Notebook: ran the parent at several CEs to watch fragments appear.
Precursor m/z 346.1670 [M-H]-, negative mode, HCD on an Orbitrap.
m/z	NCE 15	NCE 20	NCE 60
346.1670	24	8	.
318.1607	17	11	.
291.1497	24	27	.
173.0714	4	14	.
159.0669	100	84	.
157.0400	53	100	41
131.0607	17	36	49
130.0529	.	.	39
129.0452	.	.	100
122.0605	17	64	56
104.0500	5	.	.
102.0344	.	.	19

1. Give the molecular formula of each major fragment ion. 159.0669 C8H7N4-; 122.0605 C7H8NO-; 102.0344 C7H4N-
2. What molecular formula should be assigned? C20H21N5O
3. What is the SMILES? CC1(c2ccccc2)CC(NC(=O)Cc2ccc(-n3cnnn3)cc2)C1
